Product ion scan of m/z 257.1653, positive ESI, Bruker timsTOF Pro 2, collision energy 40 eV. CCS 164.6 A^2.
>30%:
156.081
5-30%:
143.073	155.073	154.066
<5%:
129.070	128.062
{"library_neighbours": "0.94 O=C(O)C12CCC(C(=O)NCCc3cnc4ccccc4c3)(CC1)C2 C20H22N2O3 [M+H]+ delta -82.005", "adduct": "[M+H]+", "neutral_mass": "256.1576", "candidate_formulas": "C8H22ClFN6 (+0.7 ppm), C16H20N2O (+1.8 ppm), C11H20F4N2 (+6.9 ppm); 10 CHNOPSFCl formulas within 10 ppm", "formula": "C16H20N2O", "fragments": "156.081 C11H10N+, 155.073 C11H9N+, 143.073 C10H9N+", "name": "N-(butan-2-yl)-3-(quinolin-4-yl)propanamide", "smiles": "c1ccc2c(CCC(=O)NC(C)CC)ccnc2c1"}
